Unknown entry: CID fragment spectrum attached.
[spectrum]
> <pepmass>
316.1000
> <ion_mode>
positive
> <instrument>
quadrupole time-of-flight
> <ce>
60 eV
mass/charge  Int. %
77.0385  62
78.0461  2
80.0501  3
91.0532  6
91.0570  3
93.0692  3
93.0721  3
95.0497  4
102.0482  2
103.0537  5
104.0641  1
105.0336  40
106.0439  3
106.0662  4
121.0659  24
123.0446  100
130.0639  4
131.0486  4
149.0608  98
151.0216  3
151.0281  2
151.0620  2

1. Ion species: [M+H]+
2. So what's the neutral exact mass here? 315.0929
3. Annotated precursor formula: C17H18NO3S+
4. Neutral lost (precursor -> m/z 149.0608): C8H9NOS
5. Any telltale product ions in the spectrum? 105.0336 = benzoyl, 91.0532 = benzyl/tropylium, 77.0385 = phenyl
6. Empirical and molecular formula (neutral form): C17H17NO3S
7. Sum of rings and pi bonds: 10
8. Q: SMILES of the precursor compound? CSc1ccccc1C(=O)NCc1ccc2c(c1)OCCO2
